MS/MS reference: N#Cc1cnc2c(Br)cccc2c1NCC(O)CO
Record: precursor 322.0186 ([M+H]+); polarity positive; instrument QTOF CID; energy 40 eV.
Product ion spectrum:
m/z (Th)	285.9982	273.9984	259.9828	258.9801	247.9831	246.9873	195.0795	194.0723	181.0642	169.0648	168.0666	154.0531
rel. int.	150	640	554	62	999	786	150	110	270	261	189	67
